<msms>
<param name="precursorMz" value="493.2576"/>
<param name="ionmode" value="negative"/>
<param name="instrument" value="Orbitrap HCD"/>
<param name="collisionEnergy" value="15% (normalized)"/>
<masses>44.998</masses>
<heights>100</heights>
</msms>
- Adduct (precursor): [M+HCOO]-
- Monoisotopic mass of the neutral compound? 448.2587
- What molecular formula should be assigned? C25H32N6O2
- Inferred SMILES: CCOc1ccc(-n2nnnc2CN2CCN(C(=O)c3ccc(C(C)(C)C)cc3)CC2)cc1
